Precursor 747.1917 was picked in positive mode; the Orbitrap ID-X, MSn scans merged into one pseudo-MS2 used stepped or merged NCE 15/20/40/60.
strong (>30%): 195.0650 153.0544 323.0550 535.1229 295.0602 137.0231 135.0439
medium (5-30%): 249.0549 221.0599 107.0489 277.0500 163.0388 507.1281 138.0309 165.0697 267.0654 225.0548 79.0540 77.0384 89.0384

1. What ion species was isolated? [M+H]+
2. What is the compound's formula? C38H34O16
3. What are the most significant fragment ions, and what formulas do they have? 535.1229 C28H23O11+; 323.0550 C18H11O6+; 295.0602 C17H11O5+; 249.0549 C16H9O3+; 195.0650 C10H11O4+; 153.0544 C8H9O3+; 137.0231 C7H5O3+; 135.0439 C8H7O2+
4. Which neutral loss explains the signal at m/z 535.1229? C10H12O5
5. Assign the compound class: 2-arylbenzofuran flavonoids
6. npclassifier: Shikimates and Phenylpropanoids > Lignans > Neolignans
7. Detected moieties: ester; phenol; methoxy; benzene ring
8. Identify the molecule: Dimethyl lithospermate B
9. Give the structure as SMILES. c12c(C=CC(=O)OC(Cc3ccc(O)c(O)c3)C(=O)OC)ccc(O)c1OC(c1ccc(O)c(O)c1)C2C(=O)OC(Cc1ccc(O)c(O)c1)C(=O)OC
